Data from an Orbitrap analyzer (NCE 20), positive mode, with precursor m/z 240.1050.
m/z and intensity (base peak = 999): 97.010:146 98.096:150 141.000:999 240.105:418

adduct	[M+H]+
formula	C12H17NO2S
smiles	OC(=O)c1ccc(CN2CCCCC2C)s1
